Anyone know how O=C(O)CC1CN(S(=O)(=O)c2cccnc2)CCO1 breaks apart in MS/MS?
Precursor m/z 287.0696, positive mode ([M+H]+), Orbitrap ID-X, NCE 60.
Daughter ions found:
strong (>30%): 84.044 79.041 80.049
medium (5-30%): 96.044 56.049 78.033 68.049 98.060 53.038 95.036 82.065 144.011 111.031
weak (<5%): 110.060 67.041 70.065
